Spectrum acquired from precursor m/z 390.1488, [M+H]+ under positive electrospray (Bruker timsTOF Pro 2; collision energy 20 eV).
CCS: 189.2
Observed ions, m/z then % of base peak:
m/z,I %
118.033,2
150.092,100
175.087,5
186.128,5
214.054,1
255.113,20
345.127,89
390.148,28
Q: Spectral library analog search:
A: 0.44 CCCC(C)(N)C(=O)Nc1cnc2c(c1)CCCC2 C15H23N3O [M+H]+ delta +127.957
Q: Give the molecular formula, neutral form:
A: C19H23N3O4S
Q: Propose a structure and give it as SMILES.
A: NC(=O)C1Cc2ccccc2CN1Cc1ccc(S(=O)(=O)N2CCCC2)o1
